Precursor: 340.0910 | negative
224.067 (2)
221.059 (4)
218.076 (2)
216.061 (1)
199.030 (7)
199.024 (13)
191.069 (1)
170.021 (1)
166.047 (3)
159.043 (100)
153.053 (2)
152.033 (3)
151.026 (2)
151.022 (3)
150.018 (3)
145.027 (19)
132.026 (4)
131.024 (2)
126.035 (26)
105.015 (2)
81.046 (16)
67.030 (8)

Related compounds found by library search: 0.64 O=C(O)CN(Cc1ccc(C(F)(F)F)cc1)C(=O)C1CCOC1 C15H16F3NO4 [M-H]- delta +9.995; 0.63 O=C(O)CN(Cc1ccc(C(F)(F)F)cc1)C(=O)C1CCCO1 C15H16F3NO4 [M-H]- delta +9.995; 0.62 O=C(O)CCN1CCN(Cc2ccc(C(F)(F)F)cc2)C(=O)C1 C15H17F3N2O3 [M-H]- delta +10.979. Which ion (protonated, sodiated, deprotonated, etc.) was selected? [M-H]-. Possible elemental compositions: C15H14F3N3O3 (-1.3 ppm), C9H15F3N7O2P (+1.7 ppm), C8H19F3N3O6P (+5.6 ppm), C11H18F3N5S2 (+7.9 ppm), C10H20ClF4N3OS (+9.1 ppm); 82 CHNOPSFCl formulas within 10 ppm. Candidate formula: C15H14F3N3O3. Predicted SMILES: CN(Cc1cccc(C(F)(F)F)c1)C(=O)c1c(C(=O)O)cnn1C. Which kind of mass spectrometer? Bruker timsTOF Pro 2. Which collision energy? 60 eV. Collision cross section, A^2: 177.6.
